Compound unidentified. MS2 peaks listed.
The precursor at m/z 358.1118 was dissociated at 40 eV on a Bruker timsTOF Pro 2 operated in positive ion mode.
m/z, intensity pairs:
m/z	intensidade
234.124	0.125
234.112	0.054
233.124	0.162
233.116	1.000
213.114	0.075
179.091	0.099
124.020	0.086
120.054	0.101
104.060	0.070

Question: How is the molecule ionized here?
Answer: [M+Na]+
Question: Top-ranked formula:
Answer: C15H18FN5OS
Question: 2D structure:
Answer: CN(CC1CC(F)CN1c1cccnn1)C(=O)Nc1ccsc1
Question: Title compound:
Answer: 3-{[(2S,4S)-4-fluoro-1-(pyridazin-3-yl)pyrrolidin-2-yl]methyl}-3-methyl-1-(thiophen-3-yl)urea
